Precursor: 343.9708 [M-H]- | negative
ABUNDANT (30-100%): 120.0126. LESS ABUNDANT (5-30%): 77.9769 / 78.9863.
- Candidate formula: C11H12BrN3O3S
- Give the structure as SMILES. c1cc(Br)ccc1-c1noc(C(C)NS(C)(=O)=O)n1
- MS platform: Bruker timsTOF Pro 2
- Energy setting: 60 eV
- Collision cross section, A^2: 174.0
